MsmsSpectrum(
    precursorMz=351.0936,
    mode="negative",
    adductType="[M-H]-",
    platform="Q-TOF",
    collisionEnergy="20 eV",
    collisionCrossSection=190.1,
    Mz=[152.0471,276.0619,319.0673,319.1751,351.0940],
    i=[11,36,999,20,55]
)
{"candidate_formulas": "C9H16F4N4O6 (+0.8 ppm), C15H17FN4O3S (+1.0 ppm), C11H17FN4O8 (-6.1 ppm), C14H20Cl2F2N4 (-6.9 ppm), C12H21N2O8P (-7.6 ppm); 106 CHNOPSFCl formulas within 10 ppm", "formula": "C15H17FN4O3S", "fragments": "319.0673 C14H12FN4O2S-; 276.0619 C13H11FN3OS-", "smiles": "COC(=O)NC(C)(C)C(=O)Nc1nnc(Cc2ccc(F)cc2)s1"}
